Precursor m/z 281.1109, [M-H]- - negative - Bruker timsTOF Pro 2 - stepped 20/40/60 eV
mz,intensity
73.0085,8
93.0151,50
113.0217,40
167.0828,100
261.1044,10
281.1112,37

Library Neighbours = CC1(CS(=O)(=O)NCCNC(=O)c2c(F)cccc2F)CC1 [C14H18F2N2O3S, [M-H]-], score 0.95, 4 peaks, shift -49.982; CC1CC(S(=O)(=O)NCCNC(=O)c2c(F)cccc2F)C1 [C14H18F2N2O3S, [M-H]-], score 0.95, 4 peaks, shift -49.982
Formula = C14H16F2N2O2
Fragments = 261.1044 C14H14FN2O2-; 167.0828 C8H11N2O2-; 113.0217 C6H3F2-; 93.0151 C6H2F-; 73.0085 C6H-
Groups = amide; benzene ring; aryl fluoride
Smiles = C(=O)(NC1(C(N)=O)CCCCC1)c1cc(F)ccc1F
Name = N-(1-carbamoylcyclohexyl)-2,5-difluorobenzamide
